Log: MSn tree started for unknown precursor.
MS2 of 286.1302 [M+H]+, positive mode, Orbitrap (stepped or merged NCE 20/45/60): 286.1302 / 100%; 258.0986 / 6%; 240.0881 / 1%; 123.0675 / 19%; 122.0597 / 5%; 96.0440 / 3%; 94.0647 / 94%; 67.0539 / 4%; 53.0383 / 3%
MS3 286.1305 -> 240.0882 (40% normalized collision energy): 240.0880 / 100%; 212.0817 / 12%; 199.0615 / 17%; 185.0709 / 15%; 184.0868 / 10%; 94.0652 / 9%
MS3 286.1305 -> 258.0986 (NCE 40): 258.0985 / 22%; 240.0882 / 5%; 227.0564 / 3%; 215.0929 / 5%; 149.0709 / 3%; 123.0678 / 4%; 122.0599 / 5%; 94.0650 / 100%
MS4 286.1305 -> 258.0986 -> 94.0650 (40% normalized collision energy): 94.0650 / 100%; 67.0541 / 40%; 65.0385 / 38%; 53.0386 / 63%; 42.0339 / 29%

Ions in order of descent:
C14H16N5O2+ -(C2H6O)-> C12H10N5O+
C14H16N5O2+ -(C2H4)-> C12H12N5O2+ -(C6H4N4O2)-> C6H8N+
formula	C14H15N5O2
smiles	c1cn(C)c(=O)cc1Cn1cnc2cnn(CC)c2c1=O
